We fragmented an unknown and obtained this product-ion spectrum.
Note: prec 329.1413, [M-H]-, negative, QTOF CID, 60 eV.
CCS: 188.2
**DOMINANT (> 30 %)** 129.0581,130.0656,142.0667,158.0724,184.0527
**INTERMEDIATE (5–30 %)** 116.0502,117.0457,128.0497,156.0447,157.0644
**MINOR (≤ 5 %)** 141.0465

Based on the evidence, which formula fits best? C20H18N4O
Identify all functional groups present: amide; benzene ring; indole; pyrazole
Can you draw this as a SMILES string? Cc1cc2ccccc2n1CC(=O)Nc1ccc(-c2cc[nH]n2)cc1
